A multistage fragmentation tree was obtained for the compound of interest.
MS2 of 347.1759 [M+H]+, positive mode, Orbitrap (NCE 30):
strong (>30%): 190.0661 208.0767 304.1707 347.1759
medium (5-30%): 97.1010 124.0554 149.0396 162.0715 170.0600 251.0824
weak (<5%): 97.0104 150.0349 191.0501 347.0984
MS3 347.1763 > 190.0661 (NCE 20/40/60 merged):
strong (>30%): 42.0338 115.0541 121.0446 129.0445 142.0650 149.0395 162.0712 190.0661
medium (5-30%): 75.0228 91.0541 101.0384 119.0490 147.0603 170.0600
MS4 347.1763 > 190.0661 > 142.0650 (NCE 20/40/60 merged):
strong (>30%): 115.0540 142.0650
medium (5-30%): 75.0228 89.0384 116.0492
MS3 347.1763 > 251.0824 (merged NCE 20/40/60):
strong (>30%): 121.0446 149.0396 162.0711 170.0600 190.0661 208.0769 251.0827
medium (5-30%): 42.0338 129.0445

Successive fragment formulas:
C19H24FN2O3+ -(C8H15NO2)-> C11H9FNO+ -(CHFO)-> C10H8N+
C19H24FN2O3+ -(C7H12)-> C12H12FN2O3+
1. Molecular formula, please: C19H23FN2O3
2. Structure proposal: c1(C2NC(=O)NC(C)=C2C(=O)OCC2CCCCC2)ccccc1F
3. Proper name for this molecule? cyclohexylmethyl 4-(2-fluorophenyl)-6-methyl-2-oxo-1,2,3,4-tetrahydro-5-pyrimidinecarboxylate
